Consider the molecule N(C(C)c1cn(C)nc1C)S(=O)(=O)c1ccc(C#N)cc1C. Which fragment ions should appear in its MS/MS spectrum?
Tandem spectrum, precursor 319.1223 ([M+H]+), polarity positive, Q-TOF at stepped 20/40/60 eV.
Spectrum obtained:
**dominant (>30%)** 116.0499	123.0921	124.0890	319.1232
**intermediate (5-30%)** 80.0498	89.0389	97.0765	180.0119	223.0540
**minor (<5%)** 81.0452	82.0656	83.0606	95.0607	107.0605	144.0562
